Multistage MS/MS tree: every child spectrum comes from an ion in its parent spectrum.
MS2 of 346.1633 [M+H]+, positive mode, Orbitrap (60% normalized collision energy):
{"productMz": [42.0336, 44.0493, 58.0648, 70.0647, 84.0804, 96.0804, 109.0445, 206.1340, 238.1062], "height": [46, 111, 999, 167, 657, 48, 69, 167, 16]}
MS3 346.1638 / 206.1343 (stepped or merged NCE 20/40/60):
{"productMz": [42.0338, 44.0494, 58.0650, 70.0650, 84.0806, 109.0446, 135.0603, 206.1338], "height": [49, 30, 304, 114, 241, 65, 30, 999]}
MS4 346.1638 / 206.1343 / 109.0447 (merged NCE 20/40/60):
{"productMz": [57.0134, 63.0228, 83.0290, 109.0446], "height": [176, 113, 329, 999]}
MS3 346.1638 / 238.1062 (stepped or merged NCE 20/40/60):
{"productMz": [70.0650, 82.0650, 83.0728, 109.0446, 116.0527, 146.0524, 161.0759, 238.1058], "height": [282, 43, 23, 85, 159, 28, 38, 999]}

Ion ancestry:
C20H25FNOS+, minus C7H8OS gives C13H17FN+, minus C6H11N gives C7H6F+
C20H25FNOS+, minus C7H8O gives C13H17FNS+
FORMULA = C20H24FNOS
SMILES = COc1ccc(SCC2CN(C)CCC2c2ccc(F)cc2)cc1
